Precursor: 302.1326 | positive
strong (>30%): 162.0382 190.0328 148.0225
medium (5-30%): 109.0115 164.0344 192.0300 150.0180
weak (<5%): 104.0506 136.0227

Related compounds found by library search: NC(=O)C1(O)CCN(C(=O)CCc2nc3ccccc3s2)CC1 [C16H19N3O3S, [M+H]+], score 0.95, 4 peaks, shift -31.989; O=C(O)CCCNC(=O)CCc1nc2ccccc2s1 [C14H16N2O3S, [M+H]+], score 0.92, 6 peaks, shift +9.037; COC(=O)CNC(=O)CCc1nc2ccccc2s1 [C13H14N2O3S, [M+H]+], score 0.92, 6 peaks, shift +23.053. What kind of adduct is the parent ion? [M+H]+. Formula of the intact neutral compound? C16H19N3OS. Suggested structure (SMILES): CC(C)N(CCC#N)C(=O)CCc1nc2ccccc2s1. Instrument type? Bruker timsTOF Pro 2. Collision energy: 40 eV. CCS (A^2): 166.4.
